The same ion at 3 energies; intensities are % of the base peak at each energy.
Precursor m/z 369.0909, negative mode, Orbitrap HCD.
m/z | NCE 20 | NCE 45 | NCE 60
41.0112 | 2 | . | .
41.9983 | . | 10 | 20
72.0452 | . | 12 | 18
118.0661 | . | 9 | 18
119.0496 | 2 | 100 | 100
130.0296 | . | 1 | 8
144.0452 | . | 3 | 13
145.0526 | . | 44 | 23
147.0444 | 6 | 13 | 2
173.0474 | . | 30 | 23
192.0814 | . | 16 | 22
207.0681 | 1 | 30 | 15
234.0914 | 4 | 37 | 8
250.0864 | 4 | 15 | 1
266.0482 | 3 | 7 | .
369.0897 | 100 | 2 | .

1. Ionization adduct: [M-H]-
2. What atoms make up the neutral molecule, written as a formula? C19H18N2O4S
3. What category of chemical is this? Benzene and substituted derivatives / Benzenesulfonamides
4. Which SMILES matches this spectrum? CCC(=O)NS(=O)(=O)c1ccc(-c2c(-c3ccccc3)noc2C)cc1
5. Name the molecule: Parecoxib
